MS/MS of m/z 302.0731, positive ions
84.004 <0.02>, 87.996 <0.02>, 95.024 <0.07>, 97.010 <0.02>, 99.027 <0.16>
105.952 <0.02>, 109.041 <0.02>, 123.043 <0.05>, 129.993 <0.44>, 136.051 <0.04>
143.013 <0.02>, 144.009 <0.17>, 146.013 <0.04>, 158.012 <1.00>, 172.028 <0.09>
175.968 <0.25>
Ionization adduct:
[M+H]+
Possible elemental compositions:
C12H16ClN3O2S (+2.2 ppm), C18H8FN3O (+2.3 ppm), C10H12FN5O3S (+4.4 ppm); 51 CHNOPSFCl formulas within 10 ppm
Provide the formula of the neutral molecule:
C12H16ClN3O2S
Inferred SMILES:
O=c1[nH]ncc(N2CCSC3(CCOCC3)C2)c1Cl
Which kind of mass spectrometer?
Bruker timsTOF Pro 2
CE:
60 eV
CCS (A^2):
255.2
